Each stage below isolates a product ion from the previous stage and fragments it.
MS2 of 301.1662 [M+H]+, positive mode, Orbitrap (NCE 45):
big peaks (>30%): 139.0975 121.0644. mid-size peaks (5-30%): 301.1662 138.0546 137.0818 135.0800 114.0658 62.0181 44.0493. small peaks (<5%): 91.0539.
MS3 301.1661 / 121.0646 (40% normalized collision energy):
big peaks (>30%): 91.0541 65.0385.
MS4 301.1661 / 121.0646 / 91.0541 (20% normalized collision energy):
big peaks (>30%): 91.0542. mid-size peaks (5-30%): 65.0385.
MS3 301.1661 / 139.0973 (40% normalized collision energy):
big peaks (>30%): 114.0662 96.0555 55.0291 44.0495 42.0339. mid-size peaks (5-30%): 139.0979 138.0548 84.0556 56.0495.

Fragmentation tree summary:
C16H21N4O2+, minus C8H12N4O gives C8H9O+, minus CH2O gives C7H7+
C16H21N4O2+, minus C10H10O2 gives C6H11N4+
What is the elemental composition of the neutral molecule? C16H20N4O2
Elucidated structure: COc1ccccc1CCC(=O)N1CCn2c(C)nnc2C1
